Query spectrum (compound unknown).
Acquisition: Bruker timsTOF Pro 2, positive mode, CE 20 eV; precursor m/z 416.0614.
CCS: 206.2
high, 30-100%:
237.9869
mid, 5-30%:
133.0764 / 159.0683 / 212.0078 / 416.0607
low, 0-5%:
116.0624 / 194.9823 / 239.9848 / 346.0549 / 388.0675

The [M+H]+ assignment implies a neutral mass of 416.0614 - 1.0073 = 415.0541 Da.
The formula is C19H18BrN3O3 (+2.3 ppm, RDBE 12).
Main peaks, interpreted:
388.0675 C18H19BrN3O2+, loss of carbon monoxide (CO)
237.9869 C10H9BrNO+, loss of C9H10N2O2
212.0078 C9H11BrN+, loss of C10H8N2O3
159.0683 C10H9NO+, loss of C9H10BrN2O2
133.0764 C8H9N2+, loss of C11H10BrNO3
Cleaved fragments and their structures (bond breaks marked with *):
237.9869 *C(=O)N1CCc2cc(Br)ccc2C1
212.0078 *N1CCc2cc(Br)ccc2C1
159.0683 *C(=O)N1CCc2cc(*)ccc2C1
The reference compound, CC(=O)Nc1ccc(NC(=O)C(=O)N2CCc3cc(Br)ccc3C2)cc1, has the formula C19H18BrN3O3.
